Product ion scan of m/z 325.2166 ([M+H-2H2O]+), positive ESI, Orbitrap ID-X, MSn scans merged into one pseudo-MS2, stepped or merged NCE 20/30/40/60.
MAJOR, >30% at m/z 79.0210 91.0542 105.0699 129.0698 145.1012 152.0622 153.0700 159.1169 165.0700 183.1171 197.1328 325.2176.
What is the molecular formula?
C22H32O4
Any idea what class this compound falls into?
Fatty Acyls / Eicosanoids
Substructures:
carboxylic acid, alcohol, alkyne
In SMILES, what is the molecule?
CC#CCC(C)C(O)C=CC1C(O)CC2CC(=CCCCC(=O)O)CC21
What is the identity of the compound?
Iloprost
